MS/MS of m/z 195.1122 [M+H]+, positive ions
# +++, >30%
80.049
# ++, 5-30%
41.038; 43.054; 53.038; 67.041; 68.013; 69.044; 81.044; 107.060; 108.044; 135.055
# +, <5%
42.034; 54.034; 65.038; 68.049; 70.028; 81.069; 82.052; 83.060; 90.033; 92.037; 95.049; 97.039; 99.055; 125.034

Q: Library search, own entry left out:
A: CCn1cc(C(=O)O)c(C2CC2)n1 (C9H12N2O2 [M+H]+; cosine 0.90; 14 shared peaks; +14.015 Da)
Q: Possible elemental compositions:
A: C5H15ClN6 (+1.3 ppm), C10H14N2O2 (-3.1 ppm)
Q: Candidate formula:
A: C10H14N2O2
Q: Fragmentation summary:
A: 135.055 C7H7N2O+; 125.034 C5H5N2O2+; 107.060 C6H7N2+; 81.044 C4H5N2+; 69.044 C3H5N2+; 43.054 C3H7+; 41.038 C3H5+
Q: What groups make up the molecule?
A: carboxylic acid, pyrazole
Q: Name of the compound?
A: 5-cyclopropyl-1-(propan-2-yl)-1H-pyrazole-4-carboxylic acid
Q: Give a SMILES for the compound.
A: CC(C)n1ncc(C(=O)O)c1C1CC1
Q: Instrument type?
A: Orbitrap ID-X
Q: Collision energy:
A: 60% (normalized)
